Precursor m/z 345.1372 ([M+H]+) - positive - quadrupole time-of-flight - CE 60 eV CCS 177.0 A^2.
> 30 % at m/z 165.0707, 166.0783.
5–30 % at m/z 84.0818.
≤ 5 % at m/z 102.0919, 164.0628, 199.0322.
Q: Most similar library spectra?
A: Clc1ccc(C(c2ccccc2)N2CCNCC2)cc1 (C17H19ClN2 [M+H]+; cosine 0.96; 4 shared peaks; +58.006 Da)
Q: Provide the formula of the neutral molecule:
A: C19H21ClN2O2
Q: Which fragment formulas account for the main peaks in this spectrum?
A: 166.0783 C13H10+, 165.0707 C13H9+, 84.0818 C5H10N+
Q: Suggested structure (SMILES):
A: O=C(NCc1ccccc1-c1ccc(Cl)cc1)N1CCC(O)CC1
